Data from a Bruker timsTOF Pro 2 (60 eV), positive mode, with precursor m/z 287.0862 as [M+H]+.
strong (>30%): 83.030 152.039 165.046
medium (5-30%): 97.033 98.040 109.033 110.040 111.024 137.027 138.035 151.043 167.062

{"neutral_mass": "286.0787", "candidate_formulas": "C12H15FN2O3S (+0.6 ppm), C12H18ClF3S (+6.8 ppm), C12H12F2N2O4 (+8.4 ppm); 45 CHNOPSFCl formulas within 10 ppm", "formula": "C12H15FN2O3S", "fragments": "167.062 C8H8FN2O+; 165.046 C8H6FN2O+; 138.035 C7H5FNO+; 110.040 C6H5FN+; 109.033 C3H9O2S+", "groups": "sulfone; benzene ring; aryl fluoride", "smiles": "CC(CS(C)(=O)=O)N(C)c1nc2ccc(F)cc2o1", "name": "6-fluoro-N-(1-methanesulfonylpropan-2-yl)-N-methyl-1,3-benzoxazol-2-amine"}
